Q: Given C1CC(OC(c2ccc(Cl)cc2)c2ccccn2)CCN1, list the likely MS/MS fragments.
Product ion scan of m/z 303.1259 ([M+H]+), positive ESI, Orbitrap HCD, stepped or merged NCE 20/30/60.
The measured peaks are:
faint (below 5%): 55.0541 [C4H7+],56.0494 [C3H6N+],220.0527 [C12H11ClNO+]. moderate (5-30%): 84.0807 [C5H10N+],303.1262 [C17H20ClN2O+]. intense (above 30% of base peak): 167.0730 [C12H9N+],202.0419 [C12H9ClN+].
